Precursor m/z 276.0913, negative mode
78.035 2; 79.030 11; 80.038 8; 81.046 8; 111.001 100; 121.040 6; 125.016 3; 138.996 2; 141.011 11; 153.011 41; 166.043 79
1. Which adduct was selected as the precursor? [M-H]-
2. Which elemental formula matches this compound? C14H16ClN3O
3. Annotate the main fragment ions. 166.043 C9H9ClN-; 153.011 C8H6ClO-; 111.001 C6H4Cl-
4. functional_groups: tertiary amine; benzene ring; morpholine; imidazole; aryl chloride
5. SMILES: C(c1c[nH]cn1)N1CCOC(c2ccc(Cl)cc2)C1
6. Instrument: Bruker timsTOF Pro 2
7. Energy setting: 40 eV
